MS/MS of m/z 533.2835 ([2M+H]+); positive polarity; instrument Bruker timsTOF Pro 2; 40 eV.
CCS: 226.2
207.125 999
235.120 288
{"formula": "C12H18N4O3", "fragments": "235.120 C11H15N4O2+; 207.125 C10H15N4O+", "smiles": "CNC(=O)C1CN(C(=O)C(OC)c2cnn(C)c2)C1"}
